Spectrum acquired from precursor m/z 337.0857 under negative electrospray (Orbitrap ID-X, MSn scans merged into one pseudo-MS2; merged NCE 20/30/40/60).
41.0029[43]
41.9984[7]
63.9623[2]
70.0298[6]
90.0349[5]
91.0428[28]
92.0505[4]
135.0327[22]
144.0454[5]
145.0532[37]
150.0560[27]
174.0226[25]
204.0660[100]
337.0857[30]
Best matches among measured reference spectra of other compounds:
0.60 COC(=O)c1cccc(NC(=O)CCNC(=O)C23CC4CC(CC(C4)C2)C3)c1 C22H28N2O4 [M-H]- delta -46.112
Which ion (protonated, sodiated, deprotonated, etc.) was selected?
[M-H]-
Neutral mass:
338.0936
Which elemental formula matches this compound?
C15H18N2O5S
Deduce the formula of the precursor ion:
C15H17N2O5S-
Output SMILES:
COC(=O)c1ccc(NC(=O)C2CN(S(=O)(=O)C3CC3)C2)cc1
